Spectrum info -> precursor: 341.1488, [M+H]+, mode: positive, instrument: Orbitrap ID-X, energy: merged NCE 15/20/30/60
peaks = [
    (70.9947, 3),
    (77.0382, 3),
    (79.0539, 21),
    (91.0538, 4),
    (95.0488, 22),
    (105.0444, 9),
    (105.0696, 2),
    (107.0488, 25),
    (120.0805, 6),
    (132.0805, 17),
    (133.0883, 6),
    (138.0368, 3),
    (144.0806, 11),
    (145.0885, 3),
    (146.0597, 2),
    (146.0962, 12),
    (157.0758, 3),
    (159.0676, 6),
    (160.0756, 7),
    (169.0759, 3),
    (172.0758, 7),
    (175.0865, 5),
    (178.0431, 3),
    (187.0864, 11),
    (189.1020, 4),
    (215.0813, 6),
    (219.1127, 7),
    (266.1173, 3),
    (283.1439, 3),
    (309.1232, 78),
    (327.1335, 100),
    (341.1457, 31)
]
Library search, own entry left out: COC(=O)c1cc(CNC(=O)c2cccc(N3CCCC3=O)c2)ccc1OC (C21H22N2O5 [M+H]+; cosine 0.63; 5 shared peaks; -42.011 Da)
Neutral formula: C19H20N2O4
What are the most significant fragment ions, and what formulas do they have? 327.1335 C18H19N2O4+, 309.1232 C18H17N2O3+, 107.0488 C7H7O+
Double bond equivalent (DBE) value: 11
Tentative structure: COC(=O)N1CCc2ccc(NC(=O)COc3ccccc3)cc2C1
